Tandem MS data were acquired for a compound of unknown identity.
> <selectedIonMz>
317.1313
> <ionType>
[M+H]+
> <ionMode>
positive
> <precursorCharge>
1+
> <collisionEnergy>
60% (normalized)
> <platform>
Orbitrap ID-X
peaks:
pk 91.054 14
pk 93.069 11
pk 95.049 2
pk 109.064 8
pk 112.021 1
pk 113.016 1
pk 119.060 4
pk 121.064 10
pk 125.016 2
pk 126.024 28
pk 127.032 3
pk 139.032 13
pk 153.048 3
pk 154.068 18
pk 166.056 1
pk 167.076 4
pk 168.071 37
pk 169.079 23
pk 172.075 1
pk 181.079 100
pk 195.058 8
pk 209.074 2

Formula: C17H20N2O2S
Smiles: c12sc(NC(=O)COc3cccc(C)c3)nc1CC(C)CC2
Name: 2-(3-methylphenoxy)-N-(5-methyl-4,5,6,7-tetrahydro-1,3-benzothiazol-2-yl)acetamide
